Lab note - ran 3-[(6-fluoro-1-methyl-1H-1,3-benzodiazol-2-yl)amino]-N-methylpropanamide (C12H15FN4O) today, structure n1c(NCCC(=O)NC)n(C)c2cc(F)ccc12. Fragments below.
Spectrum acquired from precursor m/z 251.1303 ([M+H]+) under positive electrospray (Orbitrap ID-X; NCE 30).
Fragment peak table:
{251.1302, 3} C12H16FN4O+
{220.0883, 26} C11H11FN3O+
{178.0777, 17} C9H9FN3+
{166.0775, 100} C8H9FN3+
{86.0600, 38} C4H8NO+
{55.0178, 2} C3H3O+
